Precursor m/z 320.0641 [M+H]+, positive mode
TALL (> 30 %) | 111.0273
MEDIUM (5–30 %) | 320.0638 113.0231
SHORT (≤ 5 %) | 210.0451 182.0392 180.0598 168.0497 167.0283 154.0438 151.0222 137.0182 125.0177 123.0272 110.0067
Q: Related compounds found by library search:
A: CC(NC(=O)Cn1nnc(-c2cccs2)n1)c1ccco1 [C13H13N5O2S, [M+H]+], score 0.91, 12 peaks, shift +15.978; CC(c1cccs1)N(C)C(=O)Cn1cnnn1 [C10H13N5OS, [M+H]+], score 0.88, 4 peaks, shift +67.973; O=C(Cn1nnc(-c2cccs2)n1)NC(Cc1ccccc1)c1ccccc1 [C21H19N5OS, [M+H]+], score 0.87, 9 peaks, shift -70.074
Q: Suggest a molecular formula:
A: C13H13N5OS2
Q: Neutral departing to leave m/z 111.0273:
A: C7H7N5OS
Q: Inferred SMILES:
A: CC(NC(=O)Cn1nnc(-c2cccs2)n1)c1cccs1
Q: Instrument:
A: Bruker timsTOF Pro 2
Q: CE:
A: 20 eV
Q: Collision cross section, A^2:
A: 178.5
